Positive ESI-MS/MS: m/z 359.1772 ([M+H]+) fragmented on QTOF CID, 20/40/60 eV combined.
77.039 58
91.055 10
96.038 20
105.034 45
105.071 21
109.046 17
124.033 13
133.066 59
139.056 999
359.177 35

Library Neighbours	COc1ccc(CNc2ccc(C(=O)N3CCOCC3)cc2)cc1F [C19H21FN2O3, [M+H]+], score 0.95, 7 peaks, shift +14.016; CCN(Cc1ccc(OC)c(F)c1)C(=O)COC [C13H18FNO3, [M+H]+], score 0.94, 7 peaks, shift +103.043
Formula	C20H23FN2O3
Fragments	139.056 C8H8FO+, 77.039 C6H5+
Smiles	COc1ccc(CN(C)CC(=O)NC2CCOc3ccccc32)cc1F
